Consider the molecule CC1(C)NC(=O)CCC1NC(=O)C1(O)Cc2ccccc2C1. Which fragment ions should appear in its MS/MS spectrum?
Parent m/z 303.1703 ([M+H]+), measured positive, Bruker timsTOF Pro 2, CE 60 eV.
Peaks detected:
(81.070 379), (84.081 999), (98.096 428), (105.071 638), (115.055 794), (117.070 353), (126.092 943), (133.066 358)
